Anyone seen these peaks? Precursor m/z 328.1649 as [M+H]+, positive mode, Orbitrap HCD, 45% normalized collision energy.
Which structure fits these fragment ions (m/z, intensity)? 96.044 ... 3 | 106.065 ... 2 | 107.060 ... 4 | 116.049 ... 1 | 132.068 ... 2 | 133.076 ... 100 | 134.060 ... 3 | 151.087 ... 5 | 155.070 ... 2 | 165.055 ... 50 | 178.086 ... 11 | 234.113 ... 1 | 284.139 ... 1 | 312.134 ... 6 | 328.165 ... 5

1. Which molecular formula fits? C18H21N3O3
2. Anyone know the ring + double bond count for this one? 10
3. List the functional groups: amide; methoxy; benzene ring; pyridine
4. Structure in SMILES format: O(C)c1ccc(C(=O)N(C)C2CN(c3ccccn3)C2)cc1OC
